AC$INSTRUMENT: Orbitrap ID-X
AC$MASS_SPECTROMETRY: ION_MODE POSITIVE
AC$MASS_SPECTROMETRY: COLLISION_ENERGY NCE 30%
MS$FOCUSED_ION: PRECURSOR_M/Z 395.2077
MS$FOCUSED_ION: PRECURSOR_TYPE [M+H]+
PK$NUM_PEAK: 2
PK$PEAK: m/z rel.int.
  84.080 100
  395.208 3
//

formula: C22H26N4O3
fragments: 84.080 C5H10N+
groups: amide, tertiary amine, benzene ring, pyridine, piperazine, pyrrolidine
smiles: CN1CCCC1C(=O)N1CCN(C(=O)c2ccc(Oc3ccccc3)cn2)CC1
name: 1-(1-methylpyrrolidine-2-carbonyl)-4-(5-phenoxypyridine-2-carbonyl)piperazine
